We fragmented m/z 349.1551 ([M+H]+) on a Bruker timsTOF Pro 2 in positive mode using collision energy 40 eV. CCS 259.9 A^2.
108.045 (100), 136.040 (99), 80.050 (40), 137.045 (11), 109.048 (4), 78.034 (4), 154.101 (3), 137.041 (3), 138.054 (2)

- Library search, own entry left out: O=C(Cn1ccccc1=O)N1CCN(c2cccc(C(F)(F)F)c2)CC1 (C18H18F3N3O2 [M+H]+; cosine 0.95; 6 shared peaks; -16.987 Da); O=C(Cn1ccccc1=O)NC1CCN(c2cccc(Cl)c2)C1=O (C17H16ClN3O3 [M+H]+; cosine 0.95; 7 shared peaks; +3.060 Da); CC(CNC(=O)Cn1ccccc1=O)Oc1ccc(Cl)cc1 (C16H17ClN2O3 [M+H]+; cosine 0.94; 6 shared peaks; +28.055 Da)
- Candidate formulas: C12H22FN6O3P (+0.9 ppm), C21H20N2O3 (+1.2 ppm), C11H21FN8O2S (-4.0 ppm); 69 CHNOPSFCl formulas within 10 ppm
- Formula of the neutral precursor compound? C21H20N2O3
- The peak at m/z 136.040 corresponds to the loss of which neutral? C14H15NO
- Compound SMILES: O=C(Cn1ccccc1=O)NCCOc1ccccc1-c1ccccc1
